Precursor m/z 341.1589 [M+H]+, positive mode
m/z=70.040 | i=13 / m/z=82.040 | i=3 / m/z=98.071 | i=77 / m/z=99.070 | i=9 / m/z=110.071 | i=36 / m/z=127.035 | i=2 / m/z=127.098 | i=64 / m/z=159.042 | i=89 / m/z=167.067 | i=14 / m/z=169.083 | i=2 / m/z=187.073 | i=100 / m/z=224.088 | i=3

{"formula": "C16H19F3N4O", "fragments": "187.073 C10H10F3+, 167.067 C10H9F2+, 127.098 C5H11N4+, 110.071 C5H8N3+, 98.071 C4H8N3+", "smiles": "CCn1cnnc1CNC(=O)C(C)(C)c1cccc(C(F)(F)F)c1", "name": "N-[(4-ethyl-4H-1,2,4-triazol-3-yl)methyl]-2-methyl-2-[3-(trifluoromethyl)phenyl]propanamide", "instrument": "Bruker timsTOF Pro 2", "collision_energy": "40 eV", "ccs": "175.2"}
